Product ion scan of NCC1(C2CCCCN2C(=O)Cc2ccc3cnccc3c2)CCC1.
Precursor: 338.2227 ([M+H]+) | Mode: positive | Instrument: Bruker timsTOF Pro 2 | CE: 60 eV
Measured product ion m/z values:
msms = {
    142.0655: 999,
    170.0605: 745,
    115.0544: 306,
    77.0385: 146,
    79.0541: 125,
    93.0705: 117,
    91.0543: 114,
    141.0575: 98,
    81.0697: 96,
    144.0794: 78,
    107.0856: 56,
    67.0541: 43
}
CCS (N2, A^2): 182.2
